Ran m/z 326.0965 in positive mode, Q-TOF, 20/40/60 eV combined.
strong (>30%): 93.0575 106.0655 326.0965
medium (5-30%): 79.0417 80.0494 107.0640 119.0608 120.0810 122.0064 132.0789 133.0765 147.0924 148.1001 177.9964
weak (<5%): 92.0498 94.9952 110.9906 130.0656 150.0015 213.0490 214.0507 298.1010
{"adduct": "[M+H]+", "neutral_mass": "325.0885", "precursor_ion": "C17H16N3O2S+", "fragments": "177.9964 C8H4NO2S+, 148.1001 C9H12N2+, 133.0765 C8H9N2+, 122.0064 C6H4NS+, 93.0575 C6H7N+", "formula": "C17H15N3O2S", "rdbe": "12", "groups": "amide, pyridine, thiophene", "smiles": "O=C(c1ncoc1-c1cccs1)N(Cc1ccncc1)C1CC1"}
